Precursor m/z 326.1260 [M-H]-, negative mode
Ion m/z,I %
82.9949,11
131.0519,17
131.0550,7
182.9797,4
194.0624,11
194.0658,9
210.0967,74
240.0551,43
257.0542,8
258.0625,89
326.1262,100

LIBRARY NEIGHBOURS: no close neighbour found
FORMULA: C16H25NO2S2
FRAGMENTS: 240.0551 C11H14NOS2-, 210.0967 C11H16NOS-, 194.0658 C10H12NOS-, 131.0550 C6H11OS-
SMILES: c1csc(C(NC(=O)CS(=O)C2CCCC2)C(C)(C)C)c1
INSTRUMENT: Bruker timsTOF Pro 2
COLLISION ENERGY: stepped 20/40/60 eV
CCS: 176.6
